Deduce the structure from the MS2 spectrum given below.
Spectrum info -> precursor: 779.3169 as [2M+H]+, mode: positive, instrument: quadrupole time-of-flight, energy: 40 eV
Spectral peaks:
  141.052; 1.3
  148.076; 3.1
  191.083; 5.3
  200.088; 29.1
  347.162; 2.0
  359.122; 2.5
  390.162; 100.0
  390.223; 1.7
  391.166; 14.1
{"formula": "C20H21F2N3O3", "name": "2-(3,4-difluorophenyl)-N-{[4-(methylcarbamoyl)phenyl]methyl}morpholine-4-carboxamide", "smiles": "CNC(=O)c1ccc(CNC(=O)N2CCOC(c3ccc(F)c(F)c3)C2)cc1"}
